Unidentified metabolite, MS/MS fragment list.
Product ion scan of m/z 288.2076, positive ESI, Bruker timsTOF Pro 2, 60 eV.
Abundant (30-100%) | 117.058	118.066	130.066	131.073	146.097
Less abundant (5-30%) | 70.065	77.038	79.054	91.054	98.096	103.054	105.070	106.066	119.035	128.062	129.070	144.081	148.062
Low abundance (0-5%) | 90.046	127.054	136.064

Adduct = [M+H]+
Formula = C17H25N3O
Smiles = CC1CC(C(=O)NC2CCN(C)CC2)c2ccccc2N1
